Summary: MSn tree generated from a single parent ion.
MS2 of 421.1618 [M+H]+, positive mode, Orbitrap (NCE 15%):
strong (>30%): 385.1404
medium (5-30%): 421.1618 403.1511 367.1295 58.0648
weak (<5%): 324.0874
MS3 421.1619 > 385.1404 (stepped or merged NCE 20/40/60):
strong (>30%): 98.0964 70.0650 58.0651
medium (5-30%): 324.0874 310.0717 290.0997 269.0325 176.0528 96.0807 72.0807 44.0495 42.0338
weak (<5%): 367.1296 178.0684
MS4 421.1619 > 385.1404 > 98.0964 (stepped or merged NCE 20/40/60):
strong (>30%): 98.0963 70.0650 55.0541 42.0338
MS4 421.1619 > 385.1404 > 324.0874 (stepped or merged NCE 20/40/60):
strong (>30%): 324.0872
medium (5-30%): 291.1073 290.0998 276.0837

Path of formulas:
C21H29N2O3S2+ -(H4O2)-> C21H25N2OS2+ -(C15H13NOS2)-> C6H12N+
C21H29N2O3S2+ -(H4O2)-> C21H25N2OS2+ -(C2H7NO)-> C19H18NS2+
Write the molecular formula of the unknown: C21H28N2O3S2. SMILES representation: CN1CCC(O)(c2ccsc2C(=O)c2sccc2C2(O)CCN(C)CC2)CC1.
